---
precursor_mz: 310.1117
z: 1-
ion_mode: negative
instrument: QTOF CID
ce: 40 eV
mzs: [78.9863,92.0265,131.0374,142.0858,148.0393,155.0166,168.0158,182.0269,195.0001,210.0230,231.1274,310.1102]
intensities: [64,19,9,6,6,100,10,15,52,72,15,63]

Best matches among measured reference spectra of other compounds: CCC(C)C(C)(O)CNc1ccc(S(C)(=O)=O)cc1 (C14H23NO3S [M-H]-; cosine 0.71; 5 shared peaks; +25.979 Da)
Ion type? [M-H]-
Which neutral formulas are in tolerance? C15H21NO4S (-0.5 ppm), C13H15F2N5O2 (-1.3 ppm), C14H24Cl2FNO (-9.4 ppm); 36 CHNOPSFCl formulas within 10 ppm
What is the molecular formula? C15H21NO4S
Library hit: N-[(3-methanesulfonylphenyl)methyl]-4-methyloxane-4-carboxamide
Enter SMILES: CC1(C(=O)NCc2cccc(S(C)(=O)=O)c2)CCOCC1
